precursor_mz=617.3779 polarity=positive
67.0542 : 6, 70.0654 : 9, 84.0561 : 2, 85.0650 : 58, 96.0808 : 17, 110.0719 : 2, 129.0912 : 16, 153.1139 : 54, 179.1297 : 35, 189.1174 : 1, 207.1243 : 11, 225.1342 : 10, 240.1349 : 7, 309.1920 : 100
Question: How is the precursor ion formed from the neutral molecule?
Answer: [2M+H]+
Question: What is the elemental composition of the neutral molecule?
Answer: C15H24N4O3
Question: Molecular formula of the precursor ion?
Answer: C30H49N8O6+
Question: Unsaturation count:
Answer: 6
Question: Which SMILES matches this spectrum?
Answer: CC(OCC1CCCO1)C(=O)Nc1ccn(C2CCNC2)n1
Question: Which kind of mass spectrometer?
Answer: Bruker timsTOF Pro 2
Question: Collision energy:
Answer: 60 eV
Question: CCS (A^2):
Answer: 259.4
